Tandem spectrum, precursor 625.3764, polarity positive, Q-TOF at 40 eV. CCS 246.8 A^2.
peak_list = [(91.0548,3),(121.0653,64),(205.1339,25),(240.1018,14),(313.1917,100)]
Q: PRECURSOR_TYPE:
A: [2M+H]+
Q: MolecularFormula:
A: C19H24N2O2
Q: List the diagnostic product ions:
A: 91.0548 = benzyl/tropylium
Q: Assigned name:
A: N,N-diethyl-3-{[(2-methoxyphenyl)methyl]amino}benzamide
Q: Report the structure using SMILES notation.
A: CCN(CC)C(=O)c1cccc(NCc2ccccc2OC)c1
